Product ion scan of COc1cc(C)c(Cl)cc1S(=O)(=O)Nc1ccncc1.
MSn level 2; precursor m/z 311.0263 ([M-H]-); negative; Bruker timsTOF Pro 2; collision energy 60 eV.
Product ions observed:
BIG PEAKS at m/z 93.0455,92.0380.
MID-SIZE PEAKS at m/z 195.0553,91.0300,167.0621,231.0320,65.0140.
SMALL PEAKS at m/z 179.0600.
CCS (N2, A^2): 166.1
